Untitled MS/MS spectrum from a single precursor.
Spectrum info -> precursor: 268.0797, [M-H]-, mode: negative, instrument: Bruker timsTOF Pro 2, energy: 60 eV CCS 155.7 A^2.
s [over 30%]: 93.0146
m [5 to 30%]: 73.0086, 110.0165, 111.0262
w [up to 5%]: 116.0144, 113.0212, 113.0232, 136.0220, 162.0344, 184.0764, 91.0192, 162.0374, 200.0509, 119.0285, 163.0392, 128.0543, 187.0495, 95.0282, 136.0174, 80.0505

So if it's [M-H]-, the molecule itself is 268.0797 + 1.0073 = 269.0870 Da.
22 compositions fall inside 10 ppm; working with C13H13F2NO3 (+2.3 ppm; RDBE 7).
Formulas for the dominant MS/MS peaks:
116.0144 C7H2NO-, loss of C6H10F2O2
113.0212 C6H3F2-, loss of C7H9NO3
93.0146 C6H2F-, loss of C7H10FNO3
73.0086 C6H-, loss of C7H11F2NO3
Structural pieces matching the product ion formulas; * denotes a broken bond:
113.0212 *c1ccc(F)cc1F
The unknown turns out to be 1-(2,4-difluorobenzoyl)-2-methylpyrrolidine-2-carboxylic acid; its formula is C13H13F2NO3 and its SMILES is CC1(C(=O)O)CCCN1C(=O)c1ccc(F)cc1F.
Can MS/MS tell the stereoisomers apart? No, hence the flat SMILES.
